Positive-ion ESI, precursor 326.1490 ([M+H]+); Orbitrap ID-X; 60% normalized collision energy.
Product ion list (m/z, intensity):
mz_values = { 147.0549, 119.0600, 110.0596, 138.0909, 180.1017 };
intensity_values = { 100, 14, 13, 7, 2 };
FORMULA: C18H19N3O3
SMILES: CCOc1ccc(NC(=O)CC2Nc3ccccc3NC2=O)cc1
